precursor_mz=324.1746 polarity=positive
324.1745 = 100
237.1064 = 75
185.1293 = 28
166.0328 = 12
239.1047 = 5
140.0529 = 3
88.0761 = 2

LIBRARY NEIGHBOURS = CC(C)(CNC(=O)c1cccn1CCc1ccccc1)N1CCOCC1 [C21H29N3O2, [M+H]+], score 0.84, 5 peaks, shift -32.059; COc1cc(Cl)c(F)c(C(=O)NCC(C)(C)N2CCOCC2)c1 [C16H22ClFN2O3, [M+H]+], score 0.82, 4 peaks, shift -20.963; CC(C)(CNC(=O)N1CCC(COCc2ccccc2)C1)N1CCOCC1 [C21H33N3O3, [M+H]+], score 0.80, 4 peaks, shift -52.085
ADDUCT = [M+H]+
FORMULA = C16H25N3O2S
NEUTRAL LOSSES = C4H9NO (morpholine) to 237.1064
RDBE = 6
GROUPS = tertiary amine; urea; morpholine; thiophene
SMILES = CC(C)(CNC(=O)N1CCc2sccc2C1)N1CCOCC1
INSTRUMENT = Bruker timsTOF Pro 2
COLLISION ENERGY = 20 eV
CCS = 178.1
